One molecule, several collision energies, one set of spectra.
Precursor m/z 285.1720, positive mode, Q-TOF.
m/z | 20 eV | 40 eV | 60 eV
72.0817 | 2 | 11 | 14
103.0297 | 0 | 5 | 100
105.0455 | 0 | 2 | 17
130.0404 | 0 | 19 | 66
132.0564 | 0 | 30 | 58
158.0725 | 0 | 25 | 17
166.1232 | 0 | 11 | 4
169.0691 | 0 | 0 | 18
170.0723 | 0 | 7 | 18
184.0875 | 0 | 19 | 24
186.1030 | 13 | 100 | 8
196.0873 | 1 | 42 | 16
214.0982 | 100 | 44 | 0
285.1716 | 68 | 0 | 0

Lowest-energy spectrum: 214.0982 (C12H12N3O+) on top. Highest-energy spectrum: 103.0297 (C6H3N2+) on top.
- Ion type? [M+H]+
- Which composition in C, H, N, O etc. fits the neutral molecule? C16H20N4O
- Can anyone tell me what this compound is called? 5-[4-(pyrrolidine-1-carbonyl)piperidin-1-yl]pyridine-2-carbonitrile
- SMILES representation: N#Cc1ccc(N2CCC(C(=O)N3CCCC3)CC2)cn1
